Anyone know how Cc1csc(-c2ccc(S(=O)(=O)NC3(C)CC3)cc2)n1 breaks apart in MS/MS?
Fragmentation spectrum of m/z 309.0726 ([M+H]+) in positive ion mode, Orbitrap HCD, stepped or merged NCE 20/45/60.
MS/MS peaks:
175.045;100[C10H9NS+] 309.072;63[C14H17N2O2S2+] 72.003;18 207.035;9 174.037;9[C10H8NS+] 70.995;8 70.065;7[C4H8N+] 104.049;3
